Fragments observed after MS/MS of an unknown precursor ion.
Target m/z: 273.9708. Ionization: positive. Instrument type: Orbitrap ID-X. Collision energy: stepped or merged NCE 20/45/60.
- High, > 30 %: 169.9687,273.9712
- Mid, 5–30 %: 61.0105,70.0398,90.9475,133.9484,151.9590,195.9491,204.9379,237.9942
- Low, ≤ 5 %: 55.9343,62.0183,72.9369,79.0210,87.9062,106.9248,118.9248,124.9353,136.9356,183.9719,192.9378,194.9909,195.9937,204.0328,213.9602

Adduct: [M+H]+
Annotated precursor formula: C10H7Cl3N3+
Main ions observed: 237.9942 C10H6Cl2N3+, 204.9379 C8H4Cl3+, 169.9687 C8H4Cl2+, 70.0398 C2H4N3+
What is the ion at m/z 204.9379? C8H4Cl3+
Top-ranked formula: C10H6Cl3N3
Groups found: benzene ring, aryl chloride
What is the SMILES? ClC(=Cn1cncn1)c1ccc(Cl)cc1Cl
Exam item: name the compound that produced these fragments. Loreclezole
